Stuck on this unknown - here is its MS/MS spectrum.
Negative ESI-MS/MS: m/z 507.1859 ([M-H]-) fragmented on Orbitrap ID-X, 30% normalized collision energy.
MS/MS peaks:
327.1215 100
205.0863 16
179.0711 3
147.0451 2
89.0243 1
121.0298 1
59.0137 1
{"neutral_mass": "508.1945", "fragments": "327.1215 C19H19O5-, 205.0863 C12H13O3-", "neutral_losses": "C6H12O6 (a hexose) to 327.1215", "formula": "C25H32O11", "smiles": "O=C(CCc1ccc(O)c(O)c1)CC(CCc1ccc(O)c(O)c1)OC1OC(CO)C(O)C(O)C1O", "name": "Hirsutanonol5-O-glucoside"}
